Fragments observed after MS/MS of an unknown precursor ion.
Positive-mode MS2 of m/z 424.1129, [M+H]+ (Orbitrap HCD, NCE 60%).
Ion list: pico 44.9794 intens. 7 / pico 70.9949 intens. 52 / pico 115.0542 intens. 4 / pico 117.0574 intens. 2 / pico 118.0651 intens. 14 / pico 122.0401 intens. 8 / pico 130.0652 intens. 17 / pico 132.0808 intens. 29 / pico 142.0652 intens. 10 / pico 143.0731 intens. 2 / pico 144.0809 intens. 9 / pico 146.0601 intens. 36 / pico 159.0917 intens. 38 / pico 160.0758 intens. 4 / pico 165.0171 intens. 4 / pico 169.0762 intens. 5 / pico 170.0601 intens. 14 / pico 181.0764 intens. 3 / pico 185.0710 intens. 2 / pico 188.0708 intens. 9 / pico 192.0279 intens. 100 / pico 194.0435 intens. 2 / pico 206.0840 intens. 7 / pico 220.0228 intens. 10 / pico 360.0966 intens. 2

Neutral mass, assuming [M+H]+: 424.1129 - 1.0073 = 423.1056 Da.
Taking C22H18FN3O3S from the 111 candidates at 5 ppm (+0.8 ppm error, RDBE 15).
Peak-by-peak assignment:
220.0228 C11H7FNOS+, loss of C11H12N2O2
192.0279 C10H7FNS+, loss of C12H12N2O3
170.0601 C11H8NO+, loss of C11H11FN2O2S
159.0917 C10H11N2+, loss of C12H8FNO3S; tryptophan immonium
144.0809 C10H10N+, loss of C12H9FN2O3S
142.0652 C10H8N+, loss of C12H11FN2O3S
132.0808 C9H10N+, loss of C13H9FN2O3S
130.0652 C9H8N+, loss of C13H11FN2O3S; indolylmethyl (quinolinium)
118.0651 C8H8N+, loss of C14H11FN2O3S
Assign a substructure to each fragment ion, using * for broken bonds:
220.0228 *C(=O)Cc1csc(-c2ccc(F)cc2)n1
192.0279 *Cc1csc(-c2ccc(F)cc2)n1
170.0601 *C(=O)C(*)Cc1c[nH]c2ccccc12
159.0917 *NC(*)Cc1c[nH]c2ccccc12
Compound: c12ccccc1c(CC(NC(=O)Cc1csc(-c3ccc(F)cc3)n1)C(=O)O)c[nH]2; Formula: C22H18FN3O3S
